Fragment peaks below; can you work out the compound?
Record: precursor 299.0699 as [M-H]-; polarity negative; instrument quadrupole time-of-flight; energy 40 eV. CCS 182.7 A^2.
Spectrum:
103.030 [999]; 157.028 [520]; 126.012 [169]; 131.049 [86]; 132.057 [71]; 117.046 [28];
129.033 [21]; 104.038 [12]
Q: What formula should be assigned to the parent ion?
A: C15H12ClN4O-
Q: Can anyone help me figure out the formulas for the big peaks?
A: 132.057 C7H6N3-; 126.012 C6H5ClN-; 103.030 C6H3N2-
Q: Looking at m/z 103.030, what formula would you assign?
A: C6H3N2-
Q: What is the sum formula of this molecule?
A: C15H13ClN4O
Q: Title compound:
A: N-(3-chlorophenyl)-2-[(6-cyanopyridin-3-yl)(methyl)amino]acetamide
Q: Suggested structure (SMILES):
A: CN(CC(=O)Nc1cccc(Cl)c1)c1ccc(C#N)nc1
